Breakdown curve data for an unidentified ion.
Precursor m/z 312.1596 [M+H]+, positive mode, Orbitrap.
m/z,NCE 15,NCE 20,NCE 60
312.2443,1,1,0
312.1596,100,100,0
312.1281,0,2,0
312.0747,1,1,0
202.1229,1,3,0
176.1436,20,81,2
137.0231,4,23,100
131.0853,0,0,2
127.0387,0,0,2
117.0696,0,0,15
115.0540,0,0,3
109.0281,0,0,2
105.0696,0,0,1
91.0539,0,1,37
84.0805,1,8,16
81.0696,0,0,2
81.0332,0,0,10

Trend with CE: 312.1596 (C19H22NO3+) dominant early, 137.0231 (C7H5O3+) dominant late.
1. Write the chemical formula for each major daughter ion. 176.1436 C12H18N+, 137.0231 C7H5O3+, 117.0696 C9H9+, 91.0539 C7H7+, 84.0805 C5H10N+
2. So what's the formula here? C19H21NO3
3. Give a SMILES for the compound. O=C(c1ccc(O)cc1O)N1CCCCC1Cc1ccccc1
